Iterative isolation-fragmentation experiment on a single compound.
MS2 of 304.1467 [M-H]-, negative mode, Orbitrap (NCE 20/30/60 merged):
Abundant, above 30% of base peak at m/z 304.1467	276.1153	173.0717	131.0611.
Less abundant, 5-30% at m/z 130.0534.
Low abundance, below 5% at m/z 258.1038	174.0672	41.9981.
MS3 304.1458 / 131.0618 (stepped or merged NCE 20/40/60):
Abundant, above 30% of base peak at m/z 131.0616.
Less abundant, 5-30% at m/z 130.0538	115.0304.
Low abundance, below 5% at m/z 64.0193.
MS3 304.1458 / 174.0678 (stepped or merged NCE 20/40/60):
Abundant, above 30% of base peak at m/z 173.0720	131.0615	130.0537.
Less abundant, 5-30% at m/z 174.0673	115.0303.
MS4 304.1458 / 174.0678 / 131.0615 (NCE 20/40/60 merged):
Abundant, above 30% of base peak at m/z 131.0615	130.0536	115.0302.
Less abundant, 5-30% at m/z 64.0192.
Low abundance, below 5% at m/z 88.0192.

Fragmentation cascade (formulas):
C19H18N3O-, minus C11H11NO gives C8H7N2-
C19H18N3O-, minus C10H10 gives C9H8N3O-, minus CHNO gives C8H7N2-
{"formula": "C19H19N3O", "name": "2-methyl-N-(1-phenylcyclobutyl)-1H-1,3-benzodiazole-4-carboxamide", "smiles": "Cc1nc2c(C(=O)NC3(c4ccccc4)CCC3)cccc2[nH]1"}
